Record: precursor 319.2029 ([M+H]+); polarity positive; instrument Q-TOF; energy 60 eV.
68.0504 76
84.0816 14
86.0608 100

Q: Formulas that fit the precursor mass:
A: C18H26N2O3 (+4.0 ppm), C12H27N6O2P (+7.3 ppm), C18H29ClF2 (+9.5 ppm); 19 CHNOPSFCl formulas within 10 ppm
Q: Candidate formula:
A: C18H26N2O3
Q: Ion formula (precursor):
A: C18H27N2O3+
Q: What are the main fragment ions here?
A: 86.0608 C4H8NO+, 84.0816 C5H10N+, 68.0504 C4H6N+
Q: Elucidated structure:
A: Cc1cccc(C)c1OC1CCN(C(=O)C2CC(O)CN2)CC1
